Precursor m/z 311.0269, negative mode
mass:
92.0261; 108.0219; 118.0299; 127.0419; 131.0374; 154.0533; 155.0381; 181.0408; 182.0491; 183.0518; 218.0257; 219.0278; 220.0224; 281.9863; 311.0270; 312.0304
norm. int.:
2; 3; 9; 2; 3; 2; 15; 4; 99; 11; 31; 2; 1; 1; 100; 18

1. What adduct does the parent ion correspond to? [M-H]-
2. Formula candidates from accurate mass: C11H7ClF2N6O (+1.2 ppm), C10H16O7S2 (+1.4 ppm), C13H13ClN2O3S (+2.0 ppm), C8H11ClF2N6OS (-9.6 ppm), C9H9N6O5P (-9.7 ppm); 93 CHNOPSFCl formulas within 10 ppm
3. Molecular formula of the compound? C13H13ClN2O3S
4. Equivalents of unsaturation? 8
5. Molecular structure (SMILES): CCOc1ccc(S(=O)(=O)Nc2ccc(Cl)cn2)cc1
6. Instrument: Bruker timsTOF Pro 2
7. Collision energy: 20/40/60 eV combined
8. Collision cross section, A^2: 172.2
